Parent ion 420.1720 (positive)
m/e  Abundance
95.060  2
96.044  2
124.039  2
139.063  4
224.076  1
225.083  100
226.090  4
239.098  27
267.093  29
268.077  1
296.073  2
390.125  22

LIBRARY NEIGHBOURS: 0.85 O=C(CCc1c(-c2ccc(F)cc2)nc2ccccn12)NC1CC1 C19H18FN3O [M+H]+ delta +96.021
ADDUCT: [M+H]+
NEUTRAL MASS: 419.1645
FORMULA: C24H22FN3O3
FRAGMENTS: 390.125 C22H17FN3O3+, 267.093 C16H12FN2O+, 239.098 C15H12FN2+, 225.083 C14H10FN2+, 139.063 C7H9NO2+
SMILES: COc1ccc(OC)c(NC(=O)CCc2c(-c3ccc(F)cc3)nc3ccccn23)c1
NAME: N-(2,5-dimethoxyphenyl)-3-[2-(4-fluorophenyl)imidazo[1,2-a]pyridin-3-yl]propanamide
INSTRUMENT: Orbitrap ID-X
COLLISION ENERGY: NCE 60
